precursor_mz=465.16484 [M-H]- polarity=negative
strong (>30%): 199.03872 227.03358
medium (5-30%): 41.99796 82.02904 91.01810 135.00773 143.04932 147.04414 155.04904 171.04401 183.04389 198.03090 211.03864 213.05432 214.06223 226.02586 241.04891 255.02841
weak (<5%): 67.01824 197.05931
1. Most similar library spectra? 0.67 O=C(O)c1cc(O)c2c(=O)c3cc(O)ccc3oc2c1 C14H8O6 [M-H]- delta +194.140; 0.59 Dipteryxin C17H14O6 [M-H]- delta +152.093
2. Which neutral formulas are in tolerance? C17H33ClF2N2O6S (+1.1 ppm), C25H26N2O7 (-4.0 ppm), C20H26N4O9 (+4.6 ppm), C24H32FO4PS (-4.7 ppm); 139 CHNOPSFCl formulas within 5 ppm
3. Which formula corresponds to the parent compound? C25H26N2O7
4. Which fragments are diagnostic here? 41.99796 = cyanate
5. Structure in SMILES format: COc1cc(C2C(C(=O)c3ccco3)=C(O)C(=O)N2c2cc(C)on2)ccc1OCCC(C)C
6. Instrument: Orbitrap ID-X
7. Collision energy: NCE 60
